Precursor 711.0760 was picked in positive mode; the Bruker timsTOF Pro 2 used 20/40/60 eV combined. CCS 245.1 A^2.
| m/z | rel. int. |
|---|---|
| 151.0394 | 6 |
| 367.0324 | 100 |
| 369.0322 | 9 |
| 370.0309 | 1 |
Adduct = [2M+Na]+
Formula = C17H10F2N2O2S
Precursor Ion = C34H20F4N4NaO4S2+
